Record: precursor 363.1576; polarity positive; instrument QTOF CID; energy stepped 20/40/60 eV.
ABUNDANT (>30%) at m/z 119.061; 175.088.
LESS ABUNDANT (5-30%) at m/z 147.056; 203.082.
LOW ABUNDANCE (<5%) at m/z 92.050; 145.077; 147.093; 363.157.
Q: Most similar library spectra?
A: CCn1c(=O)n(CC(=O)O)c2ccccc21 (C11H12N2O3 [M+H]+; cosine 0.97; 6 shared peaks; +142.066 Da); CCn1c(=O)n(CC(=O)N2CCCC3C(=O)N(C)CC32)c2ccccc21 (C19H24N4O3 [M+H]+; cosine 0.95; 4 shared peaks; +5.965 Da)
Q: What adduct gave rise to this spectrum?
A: [M+H]+
Q: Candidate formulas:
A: C17H31O2PS2 (0.0 ppm), C15H29ClF2O3S (+2.6 ppm), C19H18N6O2 (+3.3 ppm), C14H24FN4O4P (-4.4 ppm), C20H23FO5 (-7.3 ppm); 91 CHNOPSFCl formulas within 10 ppm
Q: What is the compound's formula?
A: C19H18N6O2
Q: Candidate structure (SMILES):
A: CCn1c(=O)n(CC(=O)Nc2cccc(-n3ccnn3)c2)c2ccccc21
